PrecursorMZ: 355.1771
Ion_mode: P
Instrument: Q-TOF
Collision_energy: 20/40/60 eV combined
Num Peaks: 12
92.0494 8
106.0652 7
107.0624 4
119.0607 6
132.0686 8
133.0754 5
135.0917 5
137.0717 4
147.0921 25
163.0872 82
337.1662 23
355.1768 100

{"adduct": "[M+H]+", "neutral_mass": "354.1692", "precursor_ion": "C19H23N4O3+", "fragments": "337.1662 C19H21N4O2+; 163.0872 C9H11N2O+; 147.0921 C9H11N2+; 132.0686 C8H8N2+; 106.0652 C7H8N+", "neutral_losses": "H2O (water) to 337.1662", "formula": "C19H22N4O3", "rdbe": "11", "groups": "amide; aniline nitrogen; benzene ring; pyridine; morpholine", "smiles": "CC(=O)Nc1ccc(NC(=O)c2cc(N3CCOCC3)ccn2)cc1C"}
